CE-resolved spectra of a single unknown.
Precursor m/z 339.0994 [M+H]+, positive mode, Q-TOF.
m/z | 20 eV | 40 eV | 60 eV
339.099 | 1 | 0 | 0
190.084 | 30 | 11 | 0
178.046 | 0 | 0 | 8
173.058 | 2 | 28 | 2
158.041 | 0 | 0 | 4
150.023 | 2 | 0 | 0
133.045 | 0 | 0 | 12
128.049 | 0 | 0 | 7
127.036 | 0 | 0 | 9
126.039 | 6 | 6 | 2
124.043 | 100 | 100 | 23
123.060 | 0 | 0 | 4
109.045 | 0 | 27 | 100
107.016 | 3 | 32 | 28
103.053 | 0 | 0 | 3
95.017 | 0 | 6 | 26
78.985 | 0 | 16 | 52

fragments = 190.084 C9H11F3N+; 173.058 C9H8F3+; 124.043 C3H10NO2S+; 107.016 C3H7O2S+; 95.017 C2H7O2S+; 78.985 CH3O2S+
formula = C13H17F3N2O3S
smiles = CS(=O)(=O)CCNC(=O)NC(Cc1ccccc1)C(F)(F)F
